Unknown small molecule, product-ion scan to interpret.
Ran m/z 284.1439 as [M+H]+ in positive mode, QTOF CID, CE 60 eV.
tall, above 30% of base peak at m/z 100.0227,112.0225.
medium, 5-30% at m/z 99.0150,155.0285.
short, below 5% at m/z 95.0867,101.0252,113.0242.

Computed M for [M+H]+: 284.1439 - 1.0073 = 283.1366
Formula: C13H21N3O2S, +4.2 ppm, RDBE 5 (one of 20 candidates at 10 ppm).
Fragments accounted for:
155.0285 C6H7N2OS+, loss of C7H15NO
112.0225 C5H6NS+, loss of C8H16N2O2
100.0227 C4H6NS+, loss of C9H16N2O2
99.0150 C4H5NS+, loss of C9H17N2O2
Q: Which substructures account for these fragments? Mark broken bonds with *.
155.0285 *C(=O)NCCc1nccs1
112.0225 *CCc1nccs1
100.0227 *Cc1nccs1
99.0150 *Cc1nccs1
The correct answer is 1-(2,2-dimethyloxan-4-yl)-3-[2-(1,3-thiazol-2-yl)ethyl]urea, C13H21N3O2S, SMILES CC1(C)CC(NC(=O)NCCc2nccs2)CCO1.
